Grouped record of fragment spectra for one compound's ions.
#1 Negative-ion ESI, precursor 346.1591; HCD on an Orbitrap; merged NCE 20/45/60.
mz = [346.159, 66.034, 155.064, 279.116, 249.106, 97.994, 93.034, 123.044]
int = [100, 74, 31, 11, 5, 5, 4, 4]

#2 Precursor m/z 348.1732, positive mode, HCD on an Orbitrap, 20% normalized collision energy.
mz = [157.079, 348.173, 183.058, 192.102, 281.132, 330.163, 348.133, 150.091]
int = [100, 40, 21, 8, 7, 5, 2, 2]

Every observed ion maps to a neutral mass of 347.1664 from 346.1591 as [M-H]-; 347.1659 from 348.1732 as [M+H]+.
- What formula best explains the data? C18H25N3O2S
- Which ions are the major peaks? from the [M+H]+ precursor, 330.163 C18H24N3OS+; 281.132 C14H21N2O2S+; 192.102 C11H14NO2+; 183.058 C8H11N2OS+; 157.079 C7H13N2S+
- Any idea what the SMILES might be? CC(C)(C)c1csc(NC(=O)CC2(n3cccc3)CCOCC2)n1
